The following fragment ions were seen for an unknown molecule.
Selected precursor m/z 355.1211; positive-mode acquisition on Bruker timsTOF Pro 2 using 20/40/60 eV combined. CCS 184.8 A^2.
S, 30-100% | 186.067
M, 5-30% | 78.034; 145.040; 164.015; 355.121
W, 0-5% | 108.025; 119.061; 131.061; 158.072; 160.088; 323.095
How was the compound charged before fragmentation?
[M+H]+
Provide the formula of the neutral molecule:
C18H15FN4O3
What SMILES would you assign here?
COC(=O)c1cc(F)ccc1NC(=O)c1cnn(-c2ccccn2)c1C
What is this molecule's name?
methyl 5-fluoro-2-[5-methyl-1-(pyridin-2-yl)-1H-pyrazole-4-amido]benzoate
